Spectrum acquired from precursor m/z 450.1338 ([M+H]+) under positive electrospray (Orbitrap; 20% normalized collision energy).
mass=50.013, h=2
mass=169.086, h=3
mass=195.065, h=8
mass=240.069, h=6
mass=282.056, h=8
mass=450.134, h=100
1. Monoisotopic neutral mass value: 449.1275
2. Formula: C25H20FNO6
3. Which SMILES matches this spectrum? c1c(NC(=O)c2cc(OC)c(OC)c(OC)c2)ccc2oc(-c3ccccc3F)cc(=O)c12
